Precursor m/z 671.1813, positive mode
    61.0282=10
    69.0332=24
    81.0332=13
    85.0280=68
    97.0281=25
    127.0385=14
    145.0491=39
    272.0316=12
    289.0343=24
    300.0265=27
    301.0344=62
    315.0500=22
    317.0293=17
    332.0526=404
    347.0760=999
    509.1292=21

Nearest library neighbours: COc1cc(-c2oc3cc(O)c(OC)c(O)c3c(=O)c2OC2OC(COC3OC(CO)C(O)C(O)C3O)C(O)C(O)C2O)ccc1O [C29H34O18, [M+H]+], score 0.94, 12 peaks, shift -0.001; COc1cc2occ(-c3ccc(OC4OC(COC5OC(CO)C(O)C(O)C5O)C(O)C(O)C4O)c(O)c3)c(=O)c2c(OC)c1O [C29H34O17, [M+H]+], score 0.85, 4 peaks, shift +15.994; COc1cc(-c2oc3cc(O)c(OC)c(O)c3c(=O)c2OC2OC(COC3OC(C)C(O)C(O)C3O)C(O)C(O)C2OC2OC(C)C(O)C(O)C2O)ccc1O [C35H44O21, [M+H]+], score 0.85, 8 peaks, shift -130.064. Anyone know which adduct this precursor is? [M+H]+. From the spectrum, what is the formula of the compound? C29H34O18. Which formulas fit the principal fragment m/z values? 347.0760 C17H15O8+; 332.0526 C16H12O8+; 301.0344 C15H9O7+; 145.0491 C6H9O4+; 85.0280 C4H5O2+. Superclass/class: Phenylpropanoids and polyketides > Flavonoids. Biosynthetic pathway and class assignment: Shikimates and Phenylpropanoids; Flavonoids. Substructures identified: phenol; alcohol; methoxy; glycoside; benzene ring. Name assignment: Limocitrin 3-O-sophoroside. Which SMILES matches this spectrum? COc1cc(-c2oc3c(OC)c(O)cc(O)c3c(=O)c2OC2OC(CO)C(O)C(O)C2OC2OC(CO)C(O)C(O)C2O)ccc1O. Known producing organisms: Paeonia tenuifolia. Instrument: Orbitrap ID-X, MSn scans merged into one pseudo-MS2. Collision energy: stepped or merged NCE 15/20/40/60.
